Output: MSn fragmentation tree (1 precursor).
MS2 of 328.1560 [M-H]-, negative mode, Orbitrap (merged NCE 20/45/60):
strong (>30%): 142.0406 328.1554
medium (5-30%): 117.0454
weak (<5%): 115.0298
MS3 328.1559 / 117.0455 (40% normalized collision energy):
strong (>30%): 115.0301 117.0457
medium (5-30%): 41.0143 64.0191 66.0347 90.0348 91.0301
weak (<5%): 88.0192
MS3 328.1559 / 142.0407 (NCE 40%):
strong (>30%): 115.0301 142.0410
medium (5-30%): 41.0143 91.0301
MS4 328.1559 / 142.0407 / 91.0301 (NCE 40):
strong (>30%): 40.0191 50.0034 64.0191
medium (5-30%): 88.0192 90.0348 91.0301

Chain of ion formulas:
C20H18N5-, minus C13H13N3 gives C7H5N2-
Q: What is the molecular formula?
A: C20H19N5
Q: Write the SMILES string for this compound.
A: Cc1cc(C)cc(C)c1Nc1ccnc(Nc2ccc(C#N)cc2)n1
Q: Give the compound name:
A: Dapivirine
